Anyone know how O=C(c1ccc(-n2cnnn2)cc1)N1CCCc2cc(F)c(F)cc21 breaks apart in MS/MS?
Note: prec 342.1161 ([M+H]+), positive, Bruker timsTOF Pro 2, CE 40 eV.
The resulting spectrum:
1) m/z 90.0345 (I 12)
2) m/z 104.0263 (I 16)
3) m/z 117.0453 (I 59)
4) m/z 142.0471 (I 3) = C7H6F2N+
5) m/z 145.0411 (I 100)
6) m/z 146.0591 (I 19) = C9H8NO+
7) m/z 152.0321 (I 5) = C8H4F2N+
8) m/z 153.0386 (I 6) = C8H5F2N+
9) m/z 154.0459 (I 3) = C8H6F2N+
10) m/z 168.0260 (I 28) = C8H4F2NO+
11) m/z 168.0624 (I 9) = C9H8F2N+
12) m/z 178.0468 (I 7) = C10H6F2N+
13) m/z 216.0625 (I 6) = C13H8F2N+
14) m/z 244.0939 (I 3) = C15H12F2N+
15) m/z 271.0817 (I 7)
16) m/z 342.1169 (I 11) = C17H14F2N5O+
